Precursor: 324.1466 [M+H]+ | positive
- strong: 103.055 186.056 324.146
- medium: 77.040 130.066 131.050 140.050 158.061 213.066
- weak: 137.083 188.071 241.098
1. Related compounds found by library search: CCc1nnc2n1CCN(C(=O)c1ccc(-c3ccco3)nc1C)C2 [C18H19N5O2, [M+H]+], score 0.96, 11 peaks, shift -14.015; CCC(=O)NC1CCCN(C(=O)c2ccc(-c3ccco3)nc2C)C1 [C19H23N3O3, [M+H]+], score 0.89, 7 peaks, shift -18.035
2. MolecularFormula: C17H17N5O2
3. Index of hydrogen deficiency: 12
4. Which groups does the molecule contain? amide; pyridine; furan
5. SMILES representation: c1(C)nnc2n1CCN(C(=O)c1ccc(-c3ccco3)nc1C)C2
6. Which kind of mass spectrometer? Bruker timsTOF Pro 2
7. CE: 20/40/60 eV combined
